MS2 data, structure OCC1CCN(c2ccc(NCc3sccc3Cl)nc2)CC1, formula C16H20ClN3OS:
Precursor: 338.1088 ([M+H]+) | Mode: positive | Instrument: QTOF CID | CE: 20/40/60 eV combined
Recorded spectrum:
108.058 <0.04>; 120.056 <0.08>; 121.065 <0.05>; 122.072 <0.15>; 130.972 <0.08>; 136.087 <0.03>; 148.088 <0.04>; 160.088 <0.02>; 176.118 <0.04>; 188.118 <0.06>; 190.134 <0.04>; 192.125 <0.02>; 206.129 <0.46>; 207.137 <1.00>; 220.145 <0.20>; 338.109 <0.32>
